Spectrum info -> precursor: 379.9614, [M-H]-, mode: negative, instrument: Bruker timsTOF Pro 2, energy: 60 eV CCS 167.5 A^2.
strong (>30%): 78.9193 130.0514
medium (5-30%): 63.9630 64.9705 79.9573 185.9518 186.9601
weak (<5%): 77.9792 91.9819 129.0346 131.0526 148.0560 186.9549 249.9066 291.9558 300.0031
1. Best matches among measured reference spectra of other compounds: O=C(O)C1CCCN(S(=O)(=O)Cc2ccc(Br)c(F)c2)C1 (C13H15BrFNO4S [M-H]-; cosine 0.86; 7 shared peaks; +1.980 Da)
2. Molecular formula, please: C12H13BrFNO5S
3. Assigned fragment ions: 130.0514 C5H8NO3-, 79.9573 O3S-, 78.9193 Br-, 64.9705 HO2S-, 63.9630 O2S-
4. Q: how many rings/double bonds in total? 6
5. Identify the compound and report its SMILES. c1c(CS(=O)(=O)N2CCOC(C(=O)O)C2)ccc(Br)c1F
6. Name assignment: 4-[(4-bromo-3-fluorophenyl)methanesulfonyl]morpholine-2-carboxylic acid
